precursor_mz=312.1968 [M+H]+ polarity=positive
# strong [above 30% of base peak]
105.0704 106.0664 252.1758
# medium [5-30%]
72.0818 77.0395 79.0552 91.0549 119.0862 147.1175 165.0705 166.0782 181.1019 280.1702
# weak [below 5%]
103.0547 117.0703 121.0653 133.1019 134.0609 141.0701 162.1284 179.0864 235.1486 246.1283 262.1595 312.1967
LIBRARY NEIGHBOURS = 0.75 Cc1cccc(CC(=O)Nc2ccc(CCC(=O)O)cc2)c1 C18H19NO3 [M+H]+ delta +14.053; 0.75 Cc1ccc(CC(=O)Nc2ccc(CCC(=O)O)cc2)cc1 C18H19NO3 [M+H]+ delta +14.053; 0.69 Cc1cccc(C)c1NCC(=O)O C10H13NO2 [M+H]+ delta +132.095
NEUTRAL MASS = 311.1885
CANDIDATE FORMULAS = C20H25NO2 (+3.2 ppm), C9H25N7O5 (-7.0 ppm), C13H22FN7O (+8.2 ppm), C13H30FN3S2 (+9.7 ppm); 20 CHNOPSFCl formulas within 10 ppm
FORMULA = C20H25NO2
PRECURSOR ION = C20H26NO2+
FRAGMENTS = 252.1758 C18H22N+, 106.0664 C7H8N+, 105.0704 C8H9+
DIAGNOSTIC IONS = 91.0549 = benzyl/tropylium, 77.0395 = phenyl
SMILES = c1cccc(C(OC)C(=O)NCC(C)(C)c2cccc(C)c2)c1
INSTRUMENT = Bruker timsTOF Pro 2
COLLISION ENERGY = stepped 20/40/60 eV
